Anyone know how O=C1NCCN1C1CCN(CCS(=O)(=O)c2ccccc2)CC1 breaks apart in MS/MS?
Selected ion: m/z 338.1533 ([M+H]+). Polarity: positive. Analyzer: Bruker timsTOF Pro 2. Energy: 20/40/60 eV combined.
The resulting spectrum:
S, over 30%: m/z 338.1538 [C16H24N3O3S+]
M, 5 to 30%: m/z 96.0812 [C6H10N+]; 110.0968 [C7H12N+]; 111.1044 [C7H13N+]; 125.0713 [C6H9N2O+]; 139.0871 [C7H11N2O+]; 153.1028 [C8H13N2O+]; 198.0590 [C9H12NO2S+]; 252.1055 [C13H18NO2S+]
W, up to 5%: m/z 77.0386 [C6H5+]; 82.0652 [C5H8N+]; 126.0921 [C7H12NO+]
Collision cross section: 176.1
